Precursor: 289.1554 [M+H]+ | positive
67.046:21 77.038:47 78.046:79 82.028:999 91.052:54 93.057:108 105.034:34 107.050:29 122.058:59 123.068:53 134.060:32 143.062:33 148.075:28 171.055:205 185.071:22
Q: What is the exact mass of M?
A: 288.1474
Q: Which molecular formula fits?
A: C16H20N2O3
Q: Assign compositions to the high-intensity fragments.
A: 123.068 C7H9NO+; 122.058 C7H8NO+; 105.034 C7H5O+; 93.057 C6H7N+; 91.052 C7H7+; 82.028 C4H4NO+; 78.046 C6H6+; 77.038 C6H5+
Q: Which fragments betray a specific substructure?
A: 77.038 = phenyl
Q: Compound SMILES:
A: COc1ccc(C)cc1NC(=O)c1c(C)noc1C(C)C
Q: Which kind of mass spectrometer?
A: Bruker timsTOF Pro 2
Q: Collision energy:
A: 60 eV
Q: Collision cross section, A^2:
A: 169.7
